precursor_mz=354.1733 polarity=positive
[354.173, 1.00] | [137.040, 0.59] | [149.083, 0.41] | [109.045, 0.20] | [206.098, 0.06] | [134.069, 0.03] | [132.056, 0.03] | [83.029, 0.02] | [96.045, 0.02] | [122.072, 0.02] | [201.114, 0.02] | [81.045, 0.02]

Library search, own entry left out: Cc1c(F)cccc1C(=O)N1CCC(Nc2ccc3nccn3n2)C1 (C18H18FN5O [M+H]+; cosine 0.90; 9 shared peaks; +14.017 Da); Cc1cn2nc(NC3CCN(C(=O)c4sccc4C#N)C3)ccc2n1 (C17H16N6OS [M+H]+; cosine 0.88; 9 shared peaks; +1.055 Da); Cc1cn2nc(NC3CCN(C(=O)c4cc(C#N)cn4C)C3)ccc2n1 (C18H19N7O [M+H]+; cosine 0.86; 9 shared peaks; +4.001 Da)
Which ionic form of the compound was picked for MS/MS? [M+H]+
Write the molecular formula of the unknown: C19H20FN5O
Which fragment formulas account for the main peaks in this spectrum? 206.098 C12H13FNO+, 137.040 C8H6FO+, 109.045 C7H6F+
What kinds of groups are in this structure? amide, benzene ring, pyrrolidine, imidazole, aryl fluoride
Predicted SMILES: Cc1cn2nc(NC3CCN(C(=O)c4ccc(F)c(C)c4)C3)ccc2n1
Which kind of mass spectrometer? Bruker timsTOF Pro 2
Which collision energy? 20/40/60 eV combined
CCS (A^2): 191.3
